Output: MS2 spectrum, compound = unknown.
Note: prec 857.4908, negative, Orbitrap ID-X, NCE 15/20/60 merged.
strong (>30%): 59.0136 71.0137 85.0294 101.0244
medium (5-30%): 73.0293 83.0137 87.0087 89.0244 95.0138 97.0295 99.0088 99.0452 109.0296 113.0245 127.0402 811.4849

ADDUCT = [M+HCOO]-
FORMULA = C43H72O14
NP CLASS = Terpenoids / Triterpenoids / Oleanane triterpenoids
GROUPS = alcohol; methoxy; glycoside
SMILES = COC1C=C2C3CC(C)(C)CCC3(CO)C(O)CC2(C)C2(C)CCC3C(C)(CO)C(OC4OC(C)C(O)C(OC5OC(CO)C(O)C(O)C5O)C4O)CCC3(C)C12
MAIN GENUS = Bupleurum
